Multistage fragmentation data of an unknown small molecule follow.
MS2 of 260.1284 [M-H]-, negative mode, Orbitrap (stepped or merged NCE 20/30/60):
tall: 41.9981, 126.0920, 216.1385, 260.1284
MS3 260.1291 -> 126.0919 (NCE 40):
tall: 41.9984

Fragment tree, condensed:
C15H18NO3- -(C8H6O2)-> C7H12NO-
Which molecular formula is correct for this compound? C15H19NO3. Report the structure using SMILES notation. O=C(CCC1CCC1)NCc1ccc(C(=O)O)cc1.
